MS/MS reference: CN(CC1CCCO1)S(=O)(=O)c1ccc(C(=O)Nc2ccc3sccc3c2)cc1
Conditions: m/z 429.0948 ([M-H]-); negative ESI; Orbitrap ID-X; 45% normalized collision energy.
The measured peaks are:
large (> 30 %): 139.9929 [C6H4O2S-],141.0007 [C6H5O2S-],174.0009 [C9H4NOS-],178.0532 [C6H12NO3S-],251.0400
medium (5–30 %): 63.9617 [O2S-],64.9697 [HO2S-],148.0219 [C8H6NS-],176.0164 [C9H6NOS-],429.0949
